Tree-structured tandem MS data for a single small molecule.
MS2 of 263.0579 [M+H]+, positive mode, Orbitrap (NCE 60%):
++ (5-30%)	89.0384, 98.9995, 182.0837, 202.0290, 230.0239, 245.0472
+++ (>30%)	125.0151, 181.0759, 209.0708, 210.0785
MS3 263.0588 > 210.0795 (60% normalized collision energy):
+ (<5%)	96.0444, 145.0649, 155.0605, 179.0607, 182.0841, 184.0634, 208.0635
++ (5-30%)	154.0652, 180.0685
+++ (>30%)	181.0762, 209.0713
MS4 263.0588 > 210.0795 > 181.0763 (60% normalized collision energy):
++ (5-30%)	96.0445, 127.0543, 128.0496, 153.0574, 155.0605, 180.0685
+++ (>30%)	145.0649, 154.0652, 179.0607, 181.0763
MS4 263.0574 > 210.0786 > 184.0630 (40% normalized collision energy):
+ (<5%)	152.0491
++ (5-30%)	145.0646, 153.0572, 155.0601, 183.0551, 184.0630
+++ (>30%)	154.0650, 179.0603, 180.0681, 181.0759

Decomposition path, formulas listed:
C13H12ClN2O2+ -(ClH2O)-> C13H10N2O+ -(CHO)-> C12H9N2+
C13H12ClN2O2+ -(ClH2O)-> C13H10N2O+ -(C2H2)-> C11H8N2O+
Formula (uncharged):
C13H11ClN2O2
SMILES:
Cc1c(Cl)cccc1Nc1ncccc1C(=O)O
What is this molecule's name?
Clonixin
